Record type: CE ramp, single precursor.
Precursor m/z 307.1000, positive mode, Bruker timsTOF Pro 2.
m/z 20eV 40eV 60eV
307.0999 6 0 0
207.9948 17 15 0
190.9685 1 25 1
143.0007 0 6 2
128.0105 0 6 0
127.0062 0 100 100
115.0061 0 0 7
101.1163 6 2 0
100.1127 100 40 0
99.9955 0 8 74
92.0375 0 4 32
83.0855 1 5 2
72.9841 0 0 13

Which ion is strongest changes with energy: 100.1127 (C6H14N+) at the low end, 127.0062 (C5H4ClN2+) at the high end.
adduct	[M+H]+
formula	C11H19ClN4O2S
smiles	CC(C)C(C)(CN)NS(=O)(=O)c1cc(Cl)cnc1N
name	2-amino-N-(1-amino-2,3-dimethylbutan-2-yl)-5-chloropyridine-3-sulfonamide
